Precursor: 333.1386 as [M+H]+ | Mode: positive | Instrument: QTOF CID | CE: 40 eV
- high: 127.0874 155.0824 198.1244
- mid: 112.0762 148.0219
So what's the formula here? C16H20N4O2S
Which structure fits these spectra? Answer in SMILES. CN(CCN1C(=O)NC(C)(C)C1=O)Cc1nc2ccccc2s1
